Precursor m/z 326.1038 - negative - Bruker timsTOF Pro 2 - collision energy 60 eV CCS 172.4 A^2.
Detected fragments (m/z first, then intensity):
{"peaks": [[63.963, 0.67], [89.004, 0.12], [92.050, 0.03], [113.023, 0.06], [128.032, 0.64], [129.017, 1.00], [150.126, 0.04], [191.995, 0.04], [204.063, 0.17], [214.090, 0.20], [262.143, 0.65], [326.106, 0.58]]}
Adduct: [M-H]-
Neutral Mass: 327.1105
Precursor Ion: C16H18F2NO2S-
Fragments: 214.090 C10H16NO2S-, 113.023 C6H3F2-, 63.963 O2S-
Formula: C16H19F2NO2S
Rdbe: 7
Groups: sulfonamide; benzene ring; aryl fluoride
Smiles: O=S(=O)(NC12CC3CC(CC(C3)C1)C2)c1ccc(F)c(F)c1
Name: N-(adamantan-1-yl)-3,4-difluorobenzene-1-sulfonamide
